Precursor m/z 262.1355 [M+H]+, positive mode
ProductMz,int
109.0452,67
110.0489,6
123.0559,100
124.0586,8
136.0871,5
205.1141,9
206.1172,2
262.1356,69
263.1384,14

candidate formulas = C16H20ClN (-0.8 ppm), C14H16FN3O (+1.9 ppm), C11H17F2N3O2 (-2.5 ppm), C13H21ClFNO (-5.2 ppm), C9H16F5N3 (+6.8 ppm); 12 CHNOPSFCl formulas within 10 ppm
formula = C14H16FN3O
fragments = 136.0871 C7H10N3+, 123.0559 C6H7N2O+, 109.0452 C7H6F+
diagnostic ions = 109.0452 = fluorobenzyl
rdbe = 8
smiles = Cc1c(C(=O)N(C)Cc2ccccc2F)cnn1C
instrument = Bruker timsTOF Pro 2
collision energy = 20 eV
ccs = 157.1
